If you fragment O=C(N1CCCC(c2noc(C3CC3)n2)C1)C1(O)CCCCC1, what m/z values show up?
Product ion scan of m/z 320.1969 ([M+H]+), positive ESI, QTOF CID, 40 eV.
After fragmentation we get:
79.054 193 C6H7+
81.070 811 C6H9+
99.080 199 C6H11O+
109.065 593 C7H9O+
109.076 142 C6H9N2+
126.103 695 C6H12N3+
127.087 71
194.129 999 C10H16N3O+
CCS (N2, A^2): 174.3
